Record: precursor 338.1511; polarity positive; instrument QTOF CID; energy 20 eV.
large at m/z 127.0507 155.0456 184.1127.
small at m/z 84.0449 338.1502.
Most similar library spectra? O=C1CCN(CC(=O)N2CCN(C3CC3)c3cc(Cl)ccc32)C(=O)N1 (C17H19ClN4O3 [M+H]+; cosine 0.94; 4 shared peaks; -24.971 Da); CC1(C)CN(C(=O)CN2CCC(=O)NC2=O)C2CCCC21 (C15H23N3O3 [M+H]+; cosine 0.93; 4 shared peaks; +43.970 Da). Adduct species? [M+H]+. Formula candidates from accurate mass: C11H21ClFN7O2 (+2.7 ppm), C19H19N3O3 (+3.5 ppm), C11H20F5N3O3 (+4.0 ppm), C16H23N3O3S (-6.5 ppm), C24H19NO (-8.4 ppm); 48 CHNOPSFCl formulas within 10 ppm. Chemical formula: C19H19N3O3. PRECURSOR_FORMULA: C19H20N3O3+. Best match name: N-{[1,1'-biphenyl]-2-yl}-2-(2,4-dioxo-1,3-diazinan-1-yl)-N-methylacetamide. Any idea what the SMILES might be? CN(C(=O)CN1CCC(=O)NC1=O)c1ccccc1-c1ccccc1.
